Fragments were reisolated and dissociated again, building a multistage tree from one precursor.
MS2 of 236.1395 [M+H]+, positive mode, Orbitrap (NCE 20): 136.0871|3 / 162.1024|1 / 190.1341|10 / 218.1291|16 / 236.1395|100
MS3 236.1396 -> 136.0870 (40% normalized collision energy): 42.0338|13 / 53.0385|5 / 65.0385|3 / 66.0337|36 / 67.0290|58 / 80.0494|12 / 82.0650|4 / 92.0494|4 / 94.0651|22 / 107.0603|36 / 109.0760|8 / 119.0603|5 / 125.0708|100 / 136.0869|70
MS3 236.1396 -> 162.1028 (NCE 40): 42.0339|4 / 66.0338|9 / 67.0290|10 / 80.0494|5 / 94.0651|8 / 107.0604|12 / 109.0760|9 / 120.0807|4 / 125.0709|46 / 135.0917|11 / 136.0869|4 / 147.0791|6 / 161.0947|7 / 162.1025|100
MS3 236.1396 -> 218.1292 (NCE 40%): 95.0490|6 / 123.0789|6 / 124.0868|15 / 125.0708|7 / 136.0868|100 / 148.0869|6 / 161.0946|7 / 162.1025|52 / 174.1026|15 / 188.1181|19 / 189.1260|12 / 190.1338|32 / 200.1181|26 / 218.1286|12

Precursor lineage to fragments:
C12H18N3O2+ -(C5H8O2)-> C7H10N3+
C12H18N3O2+ -(C3H6O2)-> C9H12N3+
C12H18N3O2+ -(H2O)-> C12H16N3O+
Question: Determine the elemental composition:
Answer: C12H17N3O2
Question: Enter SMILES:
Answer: Cc1cc(C)nc(N2CCC(C(=O)O)CC2)n1
